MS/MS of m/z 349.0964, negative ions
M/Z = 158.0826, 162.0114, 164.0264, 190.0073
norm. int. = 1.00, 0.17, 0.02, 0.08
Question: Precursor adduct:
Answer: [M-H]-
Question: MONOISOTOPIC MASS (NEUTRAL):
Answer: 350.1033
Question: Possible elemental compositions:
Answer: C17H19ClN2O4 (+1.0 ppm), C16H19F4O2P (-6.3 ppm), C10H22O13 (-6.8 ppm), C15H18ClF3N2O2 (+8.0 ppm); 104 CHNOPSFCl formulas within 10 ppm
Question: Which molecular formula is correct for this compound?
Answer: C17H19ClN2O4
Question: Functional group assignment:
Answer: carboxylic acid, amide, benzene ring, indole, aryl chloride
Question: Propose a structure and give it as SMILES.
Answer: O=C(Cc1c[nH]c2ccc(Cl)cc12)NC(C(=O)O)C1CCCOC1
Question: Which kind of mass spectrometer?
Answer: Bruker timsTOF Pro 2
Question: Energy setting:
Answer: 40 eV
Question: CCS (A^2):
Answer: 188.2
